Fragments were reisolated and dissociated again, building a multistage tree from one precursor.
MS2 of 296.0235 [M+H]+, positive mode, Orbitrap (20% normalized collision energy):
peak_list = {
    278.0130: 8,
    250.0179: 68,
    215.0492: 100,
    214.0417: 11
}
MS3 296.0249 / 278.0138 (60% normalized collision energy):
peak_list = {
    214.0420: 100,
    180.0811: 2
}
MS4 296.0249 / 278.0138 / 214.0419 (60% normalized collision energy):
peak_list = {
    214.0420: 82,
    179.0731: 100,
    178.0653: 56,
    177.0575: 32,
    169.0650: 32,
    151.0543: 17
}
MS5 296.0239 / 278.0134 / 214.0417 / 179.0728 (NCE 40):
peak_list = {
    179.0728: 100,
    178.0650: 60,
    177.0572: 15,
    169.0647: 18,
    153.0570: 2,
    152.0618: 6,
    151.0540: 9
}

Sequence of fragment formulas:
C14H12Cl2NO2+, minus H2O gives C14H10Cl2NO+, minus CHClO gives C13H9ClN+, minus Cl gives C13H9N+
From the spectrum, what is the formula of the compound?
C14H11Cl2NO2
Resolved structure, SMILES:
c1ccc(Nc2c(Cl)cccc2Cl)c(CC(=O)O)c1
Identify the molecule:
diclofenac
